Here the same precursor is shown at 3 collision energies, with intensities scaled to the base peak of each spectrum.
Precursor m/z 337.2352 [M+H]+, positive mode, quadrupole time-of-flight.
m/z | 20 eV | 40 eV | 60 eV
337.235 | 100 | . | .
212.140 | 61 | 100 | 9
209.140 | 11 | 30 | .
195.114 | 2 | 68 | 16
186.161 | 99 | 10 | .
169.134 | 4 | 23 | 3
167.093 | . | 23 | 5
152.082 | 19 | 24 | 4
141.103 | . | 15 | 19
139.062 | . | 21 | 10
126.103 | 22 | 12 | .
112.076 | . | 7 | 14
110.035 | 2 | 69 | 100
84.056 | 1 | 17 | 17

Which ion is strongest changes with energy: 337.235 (C16H29N6O2+) at the low end, 110.035 (C4H4N3O+) at the high end.
1. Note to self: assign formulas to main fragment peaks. 212.140 C10H18N3O2+; 209.140 C10H17N4O+; 195.114 C10H15N2O2+; 186.161 C9H20N3O+; 169.134 C9H17N2O+; 167.093 C7H11N4O+; 152.082 C7H10N3O+; 141.103 C7H13N2O+
2. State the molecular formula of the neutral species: C16H28N6O2
3. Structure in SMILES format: CC(C)n1nccc1NC(=O)NCCCN1CCC(C(N)=O)CC1
